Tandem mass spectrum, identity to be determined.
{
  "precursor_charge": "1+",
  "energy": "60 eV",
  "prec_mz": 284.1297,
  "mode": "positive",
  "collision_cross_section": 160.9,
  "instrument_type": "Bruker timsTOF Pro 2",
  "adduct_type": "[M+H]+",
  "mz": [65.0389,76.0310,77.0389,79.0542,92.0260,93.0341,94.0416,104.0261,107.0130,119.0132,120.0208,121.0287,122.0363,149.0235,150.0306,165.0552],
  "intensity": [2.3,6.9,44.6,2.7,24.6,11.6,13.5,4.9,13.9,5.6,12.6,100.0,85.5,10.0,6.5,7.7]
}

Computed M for [M+H]+: 284.1297 - 1.0073 = 283.1224
Formula: C14H18FNO4, +1.5 ppm, RDBE 6 (one of 23 candidates at 10 ppm).
Top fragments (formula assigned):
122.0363 C7H6O2+, loss of C7H13FNO2
121.0287 C7H5O2+, loss of C7H14FNO2
107.0130 C6H3O2+, loss of C8H16FNO2
92.0260 C6H4O+, loss of C8H15FNO3
77.0389 C6H5+, loss of C8H14FNO4; phenyl
Which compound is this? [(2S,4S)-1-(2,3-dimethoxybenzoyl)-4-fluoropyrrolidin-2-yl]methanol, C14H18FNO4, SMILES COc1cccc(C(=O)N2CC(F)CC2CO)c1OC.
